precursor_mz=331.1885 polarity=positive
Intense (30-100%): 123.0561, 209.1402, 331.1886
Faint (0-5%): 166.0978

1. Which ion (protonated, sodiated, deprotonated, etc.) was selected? [M+H]+
2. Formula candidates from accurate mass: C8H24ClFN10O (+1.6 ppm), C16H22N6O2 (+2.4 ppm), C11H28FN4O4P (-6.0 ppm); 38 CHNOPSFCl formulas within 10 ppm
3. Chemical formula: C16H22N6O2
4. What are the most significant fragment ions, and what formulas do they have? 209.1402 C10H17N4O+; 123.0561 C6H7N2O+
5. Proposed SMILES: CCc1[nH]ncc1C(=O)N1CCN(c2nc(C)cc(OC)n2)CC1
6. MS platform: Bruker timsTOF Pro 2
7. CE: 20 eV
8. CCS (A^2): 178.1
